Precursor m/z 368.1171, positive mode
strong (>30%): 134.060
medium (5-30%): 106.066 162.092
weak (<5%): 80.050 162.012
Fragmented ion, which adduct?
[M+H]+
neutral_monoisotopic_mass:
367.1088
Elemental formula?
C20H18ClN3O2
Product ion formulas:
162.092 C10H12NO+, 134.060 C8H8NO+, 106.066 C7H8N+
Can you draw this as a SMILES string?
O=C(NC1CCCOC1c1ccncc1)c1ccc(Cl)c2ncccc12
Exam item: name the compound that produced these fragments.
8-chloro-N-[(2R,3S)-2-(pyridin-4-yl)oxan-3-yl]quinoline-5-carboxamide
Which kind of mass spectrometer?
Bruker timsTOF Pro 2
Which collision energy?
60 eV
CCS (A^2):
191.1
